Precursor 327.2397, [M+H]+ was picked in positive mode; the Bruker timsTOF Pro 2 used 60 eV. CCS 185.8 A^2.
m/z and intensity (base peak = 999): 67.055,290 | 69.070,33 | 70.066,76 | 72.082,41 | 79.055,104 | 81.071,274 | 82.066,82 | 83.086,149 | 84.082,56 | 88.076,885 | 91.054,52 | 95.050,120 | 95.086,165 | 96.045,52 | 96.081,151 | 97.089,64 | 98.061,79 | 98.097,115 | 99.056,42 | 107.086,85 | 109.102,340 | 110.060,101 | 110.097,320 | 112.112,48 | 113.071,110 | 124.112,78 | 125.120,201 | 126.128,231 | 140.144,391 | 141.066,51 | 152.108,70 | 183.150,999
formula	C16H30N4O3
smiles	COCCN1CN(C(=O)NCC2N(C)CCCC2(C)C)CC1=O
